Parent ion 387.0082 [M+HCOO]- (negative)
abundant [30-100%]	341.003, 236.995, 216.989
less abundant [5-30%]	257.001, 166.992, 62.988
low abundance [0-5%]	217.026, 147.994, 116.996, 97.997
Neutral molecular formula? C8H5F11O2
Which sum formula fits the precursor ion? C9H6F11O4-
How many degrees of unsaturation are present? 1
Best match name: 2H,2H,3H,3H-Perfluorooctanoic acid
Canonical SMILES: O=C(O)CCC(F)(F)C(F)(F)C(F)(F)C(F)(F)C(F)(F)F
Instrument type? Orbitrap ID-X, MSn scans merged into one pseudo-MS2
Which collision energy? stepped or merged NCE 15/20/40/60
